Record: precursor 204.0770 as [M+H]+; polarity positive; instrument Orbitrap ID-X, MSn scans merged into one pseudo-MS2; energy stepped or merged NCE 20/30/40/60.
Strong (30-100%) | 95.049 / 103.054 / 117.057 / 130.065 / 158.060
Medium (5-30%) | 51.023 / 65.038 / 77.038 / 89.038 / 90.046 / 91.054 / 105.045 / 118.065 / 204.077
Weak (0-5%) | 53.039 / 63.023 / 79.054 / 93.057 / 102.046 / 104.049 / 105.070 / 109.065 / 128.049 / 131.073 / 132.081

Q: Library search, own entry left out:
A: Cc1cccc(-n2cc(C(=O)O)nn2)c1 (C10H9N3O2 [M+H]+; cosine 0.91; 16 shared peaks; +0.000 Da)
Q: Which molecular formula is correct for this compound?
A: C10H9N3O2
Q: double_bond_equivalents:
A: 8
Q: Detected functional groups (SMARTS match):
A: carboxylic acid, benzene ring
Q: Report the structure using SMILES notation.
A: Cc1ccc(-n2cc(C(=O)O)nn2)cc1
